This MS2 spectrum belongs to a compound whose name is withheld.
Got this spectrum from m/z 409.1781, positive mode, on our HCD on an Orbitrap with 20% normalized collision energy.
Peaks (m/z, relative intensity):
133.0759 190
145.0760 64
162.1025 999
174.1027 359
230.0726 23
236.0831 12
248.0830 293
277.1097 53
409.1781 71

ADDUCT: [M+H]+
PRECURSOR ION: C21H22FN6O2+
FRAGMENTS: 248.0830 C12H11FN3O2+, 174.1027 C10H12N3+, 162.1025 C9H12N3+, 145.0760 C9H9N2+, 133.0759 C8H9N2+
FORMULA: C21H21FN6O2
SMILES: O=C(NCc1ncccc1F)c1coc(CCNCCc2nc3ccccc3[nH]2)n1
